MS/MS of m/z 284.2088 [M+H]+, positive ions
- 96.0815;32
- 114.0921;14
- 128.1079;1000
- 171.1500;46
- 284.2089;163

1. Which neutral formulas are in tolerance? C10H26FN5O3 (-1.6 ppm), C13H25N5O2 (+2.5 ppm), C8H26ClN9 (+5.5 ppm)
2. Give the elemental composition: C13H25N5O2
3. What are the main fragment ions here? 171.1500 C9H19N2O+; 128.1079 C7H14NO+; 96.0815 C6H10N+
4. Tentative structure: COC1CC(CN(C)Cc2nc(N(C)C)no2)N(C)C1
5. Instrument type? Bruker timsTOF Pro 2
6. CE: 20 eV
7. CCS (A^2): 160.4
